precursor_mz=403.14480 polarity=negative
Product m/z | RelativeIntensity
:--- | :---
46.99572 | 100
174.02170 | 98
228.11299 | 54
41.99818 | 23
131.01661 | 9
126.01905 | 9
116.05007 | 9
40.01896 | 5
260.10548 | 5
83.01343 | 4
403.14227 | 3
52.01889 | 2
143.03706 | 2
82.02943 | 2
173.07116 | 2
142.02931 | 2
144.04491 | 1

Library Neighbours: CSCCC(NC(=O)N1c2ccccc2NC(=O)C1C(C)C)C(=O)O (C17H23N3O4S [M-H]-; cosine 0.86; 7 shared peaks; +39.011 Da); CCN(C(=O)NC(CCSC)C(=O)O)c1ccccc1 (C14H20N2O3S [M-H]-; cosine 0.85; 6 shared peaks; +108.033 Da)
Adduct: [M-H]-
Candidate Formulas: C24H24ClF3 (+0.5 ppm), C19H24N4O4S (+0.6 ppm), C22H20F4N2O (+2.2 ppm), C20H20N8S (-2.7 ppm), C13H27Cl2FN6O3 (+3.7 ppm); 73 CHNOPSFCl formulas within 5 ppm
Formula: C19H24N4O4S
Fragments: 131.01661 C5H7O2S-, 46.99572 CH3S-, 41.99818 CNO-
Smiles: CSCCC(NC(=O)N1CCN(C(=O)c2c[nH]c3ccccc23)CC1)C(=O)O
Instrument: Orbitrap ID-X, MSn scans merged into one pseudo-MS2
Collision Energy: merged NCE 20/30/40/60
